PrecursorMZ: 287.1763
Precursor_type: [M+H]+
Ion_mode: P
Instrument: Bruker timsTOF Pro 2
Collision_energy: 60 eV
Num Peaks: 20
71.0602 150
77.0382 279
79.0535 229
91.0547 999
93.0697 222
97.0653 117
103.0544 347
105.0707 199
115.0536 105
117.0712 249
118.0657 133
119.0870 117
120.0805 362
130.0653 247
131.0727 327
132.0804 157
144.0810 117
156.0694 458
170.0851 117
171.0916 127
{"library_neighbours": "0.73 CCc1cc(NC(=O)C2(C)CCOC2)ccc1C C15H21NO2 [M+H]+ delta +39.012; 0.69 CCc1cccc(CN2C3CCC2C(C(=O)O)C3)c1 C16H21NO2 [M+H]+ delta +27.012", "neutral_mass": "286.1681", "candidate_formulas": "C9H24ClFN6O (+2.1 ppm), C17H22N2O2 (+3.1 ppm), C7H23FN8OS (-3.3 ppm), C12H22F4N2O (+7.7 ppm), C12H20F2N6 (-9.5 ppm); 17 CHNOPSFCl formulas within 10 ppm", "formula": "C17H22N2O2", "diagnostic_ions": "91.0547 = benzyl/tropylium; 77.0382 = phenyl", "smiles": "Cc1cccc(C2C(=O)NCCN2C(=O)CC2(C)CC2)c1"}
